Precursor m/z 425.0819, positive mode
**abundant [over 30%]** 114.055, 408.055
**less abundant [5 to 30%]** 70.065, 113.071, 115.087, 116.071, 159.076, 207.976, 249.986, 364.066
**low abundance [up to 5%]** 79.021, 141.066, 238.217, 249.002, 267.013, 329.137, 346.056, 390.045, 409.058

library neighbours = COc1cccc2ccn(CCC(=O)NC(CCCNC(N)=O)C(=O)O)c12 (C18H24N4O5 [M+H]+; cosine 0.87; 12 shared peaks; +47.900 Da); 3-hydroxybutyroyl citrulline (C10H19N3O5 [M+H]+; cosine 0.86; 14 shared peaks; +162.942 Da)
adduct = [M+H]+
formula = C17H21BrN4O4
fragments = 408.055 C17H19BrN3O4+; 249.986 C11H9BrNO+; 207.976 C9H7BrN+; 159.076 C6H11N2O3+; 116.071 C5H10NO2+; 115.087 C5H11N2O+; 114.055 C5H8NO2+; 70.065 C4H8N+
neutral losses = H3N (ammonia) to 408.055
groups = carboxylic acid, amide, urea, benzene ring, indole, aryl bromide
name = EiM08-12025
smiles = NC(=O)NCCCC(NC(=O)CCn1ccc2c(Br)cccc21)C(=O)O
instrument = Orbitrap ID-X
collision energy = 20% (normalized)
